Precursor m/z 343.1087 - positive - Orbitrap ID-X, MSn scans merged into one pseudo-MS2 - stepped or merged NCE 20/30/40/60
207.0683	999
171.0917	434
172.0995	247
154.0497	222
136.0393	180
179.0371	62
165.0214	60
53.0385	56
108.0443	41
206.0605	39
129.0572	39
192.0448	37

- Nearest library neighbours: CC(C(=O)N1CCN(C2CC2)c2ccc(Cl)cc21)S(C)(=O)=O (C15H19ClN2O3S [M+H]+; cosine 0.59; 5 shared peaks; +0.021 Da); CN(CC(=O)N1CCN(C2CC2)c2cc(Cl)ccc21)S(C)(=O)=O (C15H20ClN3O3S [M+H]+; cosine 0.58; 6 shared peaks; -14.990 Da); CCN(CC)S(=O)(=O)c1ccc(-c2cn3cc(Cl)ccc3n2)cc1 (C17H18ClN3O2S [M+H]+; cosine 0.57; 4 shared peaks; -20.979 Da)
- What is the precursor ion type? [M]+
- Possible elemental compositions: C18H18ClN3O2 (+1.4 ppm), C16H23ClNO3P (-3.4 ppm), C8H19ClFN9OS (-3.9 ppm), C17H23Cl2NO2 (-3.9 ppm), C16H14F5N3 (-4.5 ppm); 34 CHNOPSFCl formulas within 5 ppm
- what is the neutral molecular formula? C18H18ClN3O2
- Interpreted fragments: 207.0683 C11H12ClN2+; 179.0371 C9H8ClN2+; 172.0995 C11H12N2+; 171.0917 C11H11N2+; 165.0214 C8H6ClN2+; 136.0393 C7H6NO2+; 108.0443 C6H6NO+; 53.0385 C4H5+
- Substructures: amide; aniline nitrogen; benzene ring; pyridine; aryl chloride
- Identify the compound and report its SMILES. Cn1cccc(C(=O)N2CCN(C3CC3)c3ccc(Cl)cc32)c1=O
